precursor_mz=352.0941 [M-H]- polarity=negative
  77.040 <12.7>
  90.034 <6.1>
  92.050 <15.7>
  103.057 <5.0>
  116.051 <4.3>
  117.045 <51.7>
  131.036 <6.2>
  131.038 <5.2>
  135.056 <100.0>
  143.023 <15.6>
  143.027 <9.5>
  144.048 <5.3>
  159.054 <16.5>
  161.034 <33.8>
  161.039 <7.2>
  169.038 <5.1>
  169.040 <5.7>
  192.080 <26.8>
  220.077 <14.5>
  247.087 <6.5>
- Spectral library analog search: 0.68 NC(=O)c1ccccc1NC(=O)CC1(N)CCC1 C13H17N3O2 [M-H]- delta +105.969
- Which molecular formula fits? C18H15N3O5
- Compute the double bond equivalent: 13
- Structure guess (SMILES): NC(=O)NC(=O)c1cccc(NC(=O)C2Cc3ccccc3C(=O)O2)c1
- Can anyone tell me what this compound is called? N-{3-[(carbamoylamino)carbonyl]phenyl}-1-oxo-3,4-dihydro-1H-2-benzopyran-3-carboxamide
- Instrument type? Bruker timsTOF Pro 2
- Energy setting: 60 eV
- CCS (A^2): 183.1
